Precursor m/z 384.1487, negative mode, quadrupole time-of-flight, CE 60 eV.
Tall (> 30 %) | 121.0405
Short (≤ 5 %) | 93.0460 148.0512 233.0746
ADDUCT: [M-H]-
NEUTRAL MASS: 385.1557
FORMULA: C21H24ClN3O2
FRAGMENTS: 148.0512 C7H6N3O-, 121.0405 C6H5N2O-
GROUPS: amide, benzene ring, pyrimidine, aryl chloride
SMILES: O=C(N1CCc2nc[nH]c(=O)c2C1)C1(Cc2cccc(Cl)c2)CCCCC1
